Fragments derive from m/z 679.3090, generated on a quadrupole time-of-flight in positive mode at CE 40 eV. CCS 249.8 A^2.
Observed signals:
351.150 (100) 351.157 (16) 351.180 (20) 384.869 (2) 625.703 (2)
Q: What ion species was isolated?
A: [2M+Na]+
Q: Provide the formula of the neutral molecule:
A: C19H21FN2O2
Q: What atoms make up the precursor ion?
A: C38H42F2N4NaO4+
Q: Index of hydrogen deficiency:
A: 10
